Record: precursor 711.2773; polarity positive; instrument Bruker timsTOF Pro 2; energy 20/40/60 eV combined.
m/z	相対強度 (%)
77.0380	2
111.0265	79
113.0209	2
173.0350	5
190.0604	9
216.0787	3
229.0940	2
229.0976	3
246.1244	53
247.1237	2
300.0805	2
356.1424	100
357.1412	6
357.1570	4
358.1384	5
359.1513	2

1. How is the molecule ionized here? [2M+H]+
2. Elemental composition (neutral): C19H21N3O2S
3. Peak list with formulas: 356.1424 C19H22N3O2S+, 246.1244 C13H16N3O2+, 173.0350 C9H5N2O2+, 111.0265 C6H7S+
4. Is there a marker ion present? 77.0380 = phenyl
5. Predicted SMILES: C(C)(NC(=O)c1nn(CC(C)C)c(=O)c2ccccc12)c1cccs1
